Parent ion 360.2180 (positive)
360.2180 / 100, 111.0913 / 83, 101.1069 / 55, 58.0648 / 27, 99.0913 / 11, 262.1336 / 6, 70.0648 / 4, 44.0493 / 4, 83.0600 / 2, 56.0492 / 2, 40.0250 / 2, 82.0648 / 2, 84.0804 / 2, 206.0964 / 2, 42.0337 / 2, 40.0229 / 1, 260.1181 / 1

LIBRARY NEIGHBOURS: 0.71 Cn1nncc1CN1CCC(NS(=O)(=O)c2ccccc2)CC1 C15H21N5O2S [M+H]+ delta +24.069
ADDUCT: [M+H]+
NEUTRAL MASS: 359.2110
FORMULA: C22H25N5
SMILES: CN1CCN(C=Nc2nc3c(c(-c4ccccc4)c2C#N)CCCC3)CC1
INSTRUMENT: Orbitrap ID-X
COLLISION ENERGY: merged NCE 20/45/60
